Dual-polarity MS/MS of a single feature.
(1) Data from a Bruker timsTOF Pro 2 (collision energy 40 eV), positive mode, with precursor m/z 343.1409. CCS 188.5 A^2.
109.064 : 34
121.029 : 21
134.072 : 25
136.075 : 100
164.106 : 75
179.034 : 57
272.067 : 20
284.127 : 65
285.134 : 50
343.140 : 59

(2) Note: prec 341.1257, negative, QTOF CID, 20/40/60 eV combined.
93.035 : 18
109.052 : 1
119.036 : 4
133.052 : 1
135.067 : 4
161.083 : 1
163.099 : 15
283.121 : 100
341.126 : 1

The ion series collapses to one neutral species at 342.1336 from 343.1409 as [M+H]+; 342.1330 from 341.1257 as [M-H]-.
So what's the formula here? C17H18N4O4
Fragment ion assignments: from the [M+H]+ precursor, 285.134 C15H17N4O2+; 179.034 C9H7O4+; 136.075 C8H10NO+; 134.072 C7H8N3+; 109.064 C7H9O+
Q: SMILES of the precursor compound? O=C(O)COc1ccc(C(=O)Nc2cncnc2N2CCCC2)cc1
What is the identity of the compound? 2-(4-{[4-(pyrrolidin-1-yl)pyrimidin-5-yl]carbamoyl}phenoxy)acetic acid
